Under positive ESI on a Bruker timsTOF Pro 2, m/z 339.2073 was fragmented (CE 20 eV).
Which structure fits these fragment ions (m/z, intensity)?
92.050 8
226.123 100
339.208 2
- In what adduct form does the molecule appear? [M+H]+
- Formula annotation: C21H26N2O2
- Structure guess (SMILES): Cc1cc(CN2CC3C(CO)C3C2)cc(C)c1OCc1ccccn1
